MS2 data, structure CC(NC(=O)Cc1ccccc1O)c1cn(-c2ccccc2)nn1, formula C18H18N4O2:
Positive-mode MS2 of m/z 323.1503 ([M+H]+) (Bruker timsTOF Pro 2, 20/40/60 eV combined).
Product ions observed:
144.0813; 1000 = C10H10N+
104.0501; 230 = C7H6N+
77.0391; 225 = C6H5+
143.0734; 190 = C10H9N+
107.0496; 118 = C7H7O+
115.0546; 70
117.0662; 58
189.1139; 51 = C10H13N4+
127.0548; 47
172.0874; 46 = C10H10N3+
128.0520; 44
91.0546; 38 = C7H7+
305.1407; 27 = C18H17N4O+
162.0918; 26 = C10H12NO+
134.0607; 25 = C8H8NO+
79.0548; 22 = C6H7+
